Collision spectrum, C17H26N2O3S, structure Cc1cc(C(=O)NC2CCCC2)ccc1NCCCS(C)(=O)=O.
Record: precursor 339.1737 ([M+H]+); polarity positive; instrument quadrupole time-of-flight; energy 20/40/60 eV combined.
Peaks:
Peak m/z: 339.174 256.083 254.085 228.106 174.092 163.087 147.104 146.097 134.061 132.081 121.032 120.081 119.073 107.073
Abund: 1.00 0.04 0.48 0.10 0.09 0.04 0.08 0.11 0.03 0.06 0.33 0.09 0.15 0.04
